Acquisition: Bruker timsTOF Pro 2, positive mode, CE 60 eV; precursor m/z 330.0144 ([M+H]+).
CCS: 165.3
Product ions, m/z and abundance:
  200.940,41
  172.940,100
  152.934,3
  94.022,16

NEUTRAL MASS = 329.0063
FORMULA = C13H13BrFNO3
SMILES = C1CN(C(=O)c2cc(F)cc(Br)c2)CCC1C(=O)O
